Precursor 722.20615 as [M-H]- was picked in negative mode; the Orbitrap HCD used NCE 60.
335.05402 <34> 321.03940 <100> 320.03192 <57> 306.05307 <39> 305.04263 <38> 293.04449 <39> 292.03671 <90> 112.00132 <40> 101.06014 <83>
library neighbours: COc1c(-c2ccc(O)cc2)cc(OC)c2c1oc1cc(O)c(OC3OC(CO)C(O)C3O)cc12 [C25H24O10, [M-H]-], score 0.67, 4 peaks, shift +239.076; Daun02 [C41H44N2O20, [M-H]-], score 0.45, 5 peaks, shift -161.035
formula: C34H36F3NO13
precursor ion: C34H35F3NO13-
fragments: 321.03940 C18H9O6-, 112.00132 C2HF3NO-, 101.06014 C5H9O2-
name: Valrubicin
smiles: CCCCC(=O)OCC(=O)C1(O)Cc2c(O)c3c(c(O)c2C(OC2CC(NC(=O)C(F)(F)F)C(O)C(C)O2)C1)C(=O)c1c(OC)cccc1C3=O
